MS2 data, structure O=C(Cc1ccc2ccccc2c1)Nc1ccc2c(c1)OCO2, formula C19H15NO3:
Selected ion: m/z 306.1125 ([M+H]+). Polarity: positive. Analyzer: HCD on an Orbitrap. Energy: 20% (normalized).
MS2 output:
[108.0439, 5], [138.0544, 84], [141.0694, 49], [306.1126, 100]
